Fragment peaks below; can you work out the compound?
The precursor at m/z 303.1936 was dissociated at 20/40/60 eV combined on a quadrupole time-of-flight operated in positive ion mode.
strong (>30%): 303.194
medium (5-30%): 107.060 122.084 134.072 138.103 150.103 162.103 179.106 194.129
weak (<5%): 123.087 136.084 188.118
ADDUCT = [M+H]+
NEUTRAL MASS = 302.1855
FORMULA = C15H22N6O
SMILES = CCc1cc(N2CC(OC)CC2c2nc(C)n[nH]2)nc(C)n1
